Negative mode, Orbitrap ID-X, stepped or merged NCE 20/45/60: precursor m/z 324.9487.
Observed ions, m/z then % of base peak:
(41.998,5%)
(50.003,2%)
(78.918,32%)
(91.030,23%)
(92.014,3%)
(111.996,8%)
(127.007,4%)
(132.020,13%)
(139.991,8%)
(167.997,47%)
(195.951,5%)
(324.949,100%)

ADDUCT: [M-H]-
NEUTRAL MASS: 325.9570
FRAGMENTS: 195.951 C6H3BrN3-, 167.997 C6H3ClN3O-, 132.020 C6H2N3O-, 127.007 C5H4ClN2-, 111.996 C5H3ClN-, 91.030 C5H3N2-, 78.918 Br-, 41.998 CNO-
DIAGNOSTIC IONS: 78.918 = bromide, 41.998 = cyanate
FORMULA: C11H8BrClN4O
SMILES: O=C(NNc1cccc(Cl)n1)c1cncc(Br)c1
